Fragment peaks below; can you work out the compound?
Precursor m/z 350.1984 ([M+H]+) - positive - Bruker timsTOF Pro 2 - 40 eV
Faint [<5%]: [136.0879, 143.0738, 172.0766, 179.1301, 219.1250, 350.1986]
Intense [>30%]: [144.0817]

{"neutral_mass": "349.1903", "precursor_ion": "C20H24N5O+", "formula": "C20H23N5O", "groups": "amide, benzene ring, indole", "smiles": "Cc1cn(CC(=O)N2CCCN(c3cccnn3)CC2)c2ccccc12"}
